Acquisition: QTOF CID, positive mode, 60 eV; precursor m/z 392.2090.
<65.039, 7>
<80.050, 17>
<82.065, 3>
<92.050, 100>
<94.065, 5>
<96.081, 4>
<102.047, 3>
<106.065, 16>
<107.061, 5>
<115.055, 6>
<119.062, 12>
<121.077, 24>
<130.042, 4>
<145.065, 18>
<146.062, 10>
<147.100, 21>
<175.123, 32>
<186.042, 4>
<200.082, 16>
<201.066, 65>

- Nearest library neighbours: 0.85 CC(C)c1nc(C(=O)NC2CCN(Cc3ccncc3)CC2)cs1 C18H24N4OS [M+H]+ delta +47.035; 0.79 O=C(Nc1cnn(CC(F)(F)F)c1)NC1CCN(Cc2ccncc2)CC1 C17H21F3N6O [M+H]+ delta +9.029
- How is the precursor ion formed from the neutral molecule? [M+H]+
- Based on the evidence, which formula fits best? C22H25N5O2
- Formula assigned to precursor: C22H26N5O2+
- Annotated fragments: 201.066 C11H9N2O2+, 175.123 C11H15N2+, 92.050 C6H6N+
- 2D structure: COc1cccc(-c2cc(C(=O)NC3CCN(Cc4ccncc4)CC3)[nH]n2)c1
